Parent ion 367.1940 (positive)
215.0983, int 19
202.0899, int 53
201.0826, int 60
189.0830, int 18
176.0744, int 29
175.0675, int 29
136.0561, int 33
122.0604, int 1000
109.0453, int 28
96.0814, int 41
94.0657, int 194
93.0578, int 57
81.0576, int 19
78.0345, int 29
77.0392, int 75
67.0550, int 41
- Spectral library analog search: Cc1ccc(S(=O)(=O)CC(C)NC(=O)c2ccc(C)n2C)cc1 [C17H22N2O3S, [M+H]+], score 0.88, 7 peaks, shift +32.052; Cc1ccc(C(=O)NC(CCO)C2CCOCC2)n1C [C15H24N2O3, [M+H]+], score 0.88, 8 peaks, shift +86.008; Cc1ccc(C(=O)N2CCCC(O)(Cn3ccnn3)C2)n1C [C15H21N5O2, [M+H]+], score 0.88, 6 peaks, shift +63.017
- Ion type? [M+H]+
- Mass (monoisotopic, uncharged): 366.1856
- Formula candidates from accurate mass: C12H26N6O7 (+1.2 ppm), C21H23FN4O (+3.1 ppm), C13H27FN6O3S (+4.9 ppm), C16H30O9 (-6.2 ppm); 54 CHNOPSFCl formulas within 10 ppm
- What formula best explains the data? C21H23FN4O
- What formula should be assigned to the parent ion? C21H24FN4O+
- Which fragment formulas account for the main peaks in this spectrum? 202.0899 C12H11FN2+; 201.0826 C12H10FN2+; 122.0604 C7H8NO+
- Assign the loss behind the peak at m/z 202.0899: C9H13N2O
- Compute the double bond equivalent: 12
- Compound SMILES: Cc1ccn(C)c1C(=O)N1CCCCC1c1nc(-c2cccc(F)c2)c[nH]1
- Instrument: Bruker timsTOF Pro 2
- CE: 60 eV
- Collision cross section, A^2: 189.8
